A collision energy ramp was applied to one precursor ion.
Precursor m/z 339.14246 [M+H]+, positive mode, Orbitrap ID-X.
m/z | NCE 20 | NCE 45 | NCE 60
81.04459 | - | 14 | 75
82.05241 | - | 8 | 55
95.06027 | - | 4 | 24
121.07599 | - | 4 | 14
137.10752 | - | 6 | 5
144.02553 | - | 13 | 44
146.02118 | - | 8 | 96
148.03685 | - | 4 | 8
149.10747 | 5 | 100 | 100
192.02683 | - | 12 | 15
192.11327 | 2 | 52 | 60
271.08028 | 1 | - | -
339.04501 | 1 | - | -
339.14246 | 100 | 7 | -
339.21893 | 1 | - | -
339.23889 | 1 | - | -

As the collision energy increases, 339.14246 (C16H18F3N4O+) gives way to 149.10747 (C9H13N2+) as the dominant ion.
Q: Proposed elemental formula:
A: C16H17F3N4O
Q: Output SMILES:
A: O=C(c1ncccc1C(F)(F)F)N1CCC(Cc2ncc[nH]2)CC1
